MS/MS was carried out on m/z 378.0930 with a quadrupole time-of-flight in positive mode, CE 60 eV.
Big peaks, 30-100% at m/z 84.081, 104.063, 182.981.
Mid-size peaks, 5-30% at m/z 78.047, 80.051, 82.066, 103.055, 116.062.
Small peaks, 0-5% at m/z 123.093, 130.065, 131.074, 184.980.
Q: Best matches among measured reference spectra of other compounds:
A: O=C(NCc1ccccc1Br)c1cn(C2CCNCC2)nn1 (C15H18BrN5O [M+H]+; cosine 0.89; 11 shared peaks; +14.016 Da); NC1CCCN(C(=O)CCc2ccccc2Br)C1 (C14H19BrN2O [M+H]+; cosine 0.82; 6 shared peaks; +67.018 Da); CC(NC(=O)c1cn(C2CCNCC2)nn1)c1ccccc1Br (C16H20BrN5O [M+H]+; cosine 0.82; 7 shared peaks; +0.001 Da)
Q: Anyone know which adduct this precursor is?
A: [M+H]+
Q: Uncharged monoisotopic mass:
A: 377.0851
Q: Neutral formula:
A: C16H20BrN5O
Q: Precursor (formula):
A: C16H21BrN5O+
Q: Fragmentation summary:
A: 182.981 C8H8Br+; 131.074 C9H9N+; 104.063 C8H8+; 103.055 C8H7+; 84.081 C5H10N+; 82.066 C5H8N+
Q: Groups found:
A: amide; secondary amine; benzene ring; piperidine; aryl bromide
Q: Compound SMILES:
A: Cc1cc(Br)ccc1CNC(=O)c1cn(C2CCNCC2)nn1
